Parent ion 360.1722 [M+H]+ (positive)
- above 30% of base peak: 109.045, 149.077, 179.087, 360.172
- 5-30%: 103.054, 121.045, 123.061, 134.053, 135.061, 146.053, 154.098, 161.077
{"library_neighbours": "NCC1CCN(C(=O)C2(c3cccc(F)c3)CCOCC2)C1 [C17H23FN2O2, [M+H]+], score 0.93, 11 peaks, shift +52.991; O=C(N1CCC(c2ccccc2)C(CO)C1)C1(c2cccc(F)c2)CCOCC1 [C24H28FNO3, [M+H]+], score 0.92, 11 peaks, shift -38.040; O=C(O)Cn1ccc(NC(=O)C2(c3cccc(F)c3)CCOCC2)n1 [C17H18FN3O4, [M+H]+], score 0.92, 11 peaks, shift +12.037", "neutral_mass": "359.1645", "formula": "C19H22FN3O3", "fragments": "179.087 C11H12FO+; 161.077 C11H10F+; 149.077 C10H10F+; 146.053 C10H7F+; 135.061 C9H8F+; 123.061 C8H8F+; 121.045 C8H6F+; 109.045 C7H6F+", "smiles": "n1(C2C(O)CC2NC(=O)C2(c3cccc(F)c3)CCOCC2)cccn1", "instrument": "Bruker timsTOF Pro 2", "collision_energy": "stepped 20/40/60 eV", "ccs": "179.1"}
